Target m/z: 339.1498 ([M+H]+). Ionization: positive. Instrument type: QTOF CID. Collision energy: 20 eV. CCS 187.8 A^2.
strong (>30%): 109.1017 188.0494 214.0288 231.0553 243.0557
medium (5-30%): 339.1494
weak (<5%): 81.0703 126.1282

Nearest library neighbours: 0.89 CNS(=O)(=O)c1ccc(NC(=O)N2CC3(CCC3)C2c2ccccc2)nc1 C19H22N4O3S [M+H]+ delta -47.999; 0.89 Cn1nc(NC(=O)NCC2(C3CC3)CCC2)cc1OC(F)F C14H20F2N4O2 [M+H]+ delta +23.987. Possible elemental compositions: C12H20F6N2O2 (-1.1 ppm), C20H19FN2O2 (-1.6 ppm), C11H21F2N6O2P (-1.9 ppm), C15H22N4O3S (+3.7 ppm), C12H23F5N2OS (-7.7 ppm); 51 CHNOPSFCl formulas within 10 ppm. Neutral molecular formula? C15H22N4O3S. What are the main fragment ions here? 243.0557 C8H11N4O3S+; 126.1282 C8H16N+; 109.1017 C8H13+. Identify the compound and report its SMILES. CNS(=O)(=O)c1ccc(NC(=O)NCC2(C3CC3)CCC2)nc1. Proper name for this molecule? 3-[(1-cyclopropylcyclobutyl)methyl]-1-[5-(methylsulfamoyl)pyridin-2-yl]urea.
